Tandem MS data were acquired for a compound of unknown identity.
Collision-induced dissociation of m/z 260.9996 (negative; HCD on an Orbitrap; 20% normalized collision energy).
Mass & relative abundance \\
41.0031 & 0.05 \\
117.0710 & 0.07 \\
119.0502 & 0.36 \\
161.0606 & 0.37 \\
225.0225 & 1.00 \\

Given [M+Cl]-, one obtains M = 260.9996 - 34.9694 = 226.0302 Da.
10 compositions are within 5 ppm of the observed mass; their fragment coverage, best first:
C10H10O4S +1.0 ppm, 100%
C8H4F2N4O2 -0.1 ppm, 57%
C8H12F2OS2 +1.9 ppm, 57%
C13H7ClN2 +1.9 ppm, 54%
In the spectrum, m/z 161.0606 is attributed to C10H9O2- from C10H10O4S, which C8H4F2N4O2 cannot reproduce.
C10H10O4S was retained as the molecular formula: +1.0 ppm, RDBE 6, best fragment agreement.
Assigned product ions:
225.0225 C10H9O4S-, loss of hydrogen chloride (ClH)
161.0606 C10H9O2-, loss of ClHO2S
119.0502 C8H7O-, loss of C2H3ClO3S
117.0710 C9H9-, loss of CHClO4S
41.0031 C2HO-, loss of C8H9ClO3S
Structural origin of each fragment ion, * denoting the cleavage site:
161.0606 *CC(CC(=O)O)c1ccccc1*
Our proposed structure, O=C(O)CC1CS(=O)(=O)c2ccccc21, matches the formula C10H10O4S.
